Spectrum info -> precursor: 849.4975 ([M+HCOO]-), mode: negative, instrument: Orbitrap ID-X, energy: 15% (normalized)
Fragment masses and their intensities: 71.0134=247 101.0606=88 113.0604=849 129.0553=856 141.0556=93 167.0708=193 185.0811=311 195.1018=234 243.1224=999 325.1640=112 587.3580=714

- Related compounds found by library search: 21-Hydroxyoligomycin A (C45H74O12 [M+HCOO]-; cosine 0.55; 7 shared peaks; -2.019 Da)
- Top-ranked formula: C45H72O12
- Class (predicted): Phenylpropanoids and polyketides / Macrolides and analogues
- What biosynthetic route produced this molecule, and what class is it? Polyketides > Macrolides > Oligomycins
- Predicted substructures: lactone, ketone, alcohol
- Compound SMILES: CCC1C=CC=CCC(C)C(O)C(C)(O)C(=O)C(C)C(O)C(C)C(=O)C(C)C(O)C(C)C=CC(=O)OC2C(C)C(CC1)OC1(OC(CC(C)O)C(C)CC1=O)C2C
- Chemical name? Oligomycin B
- Producing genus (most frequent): Streptomyces
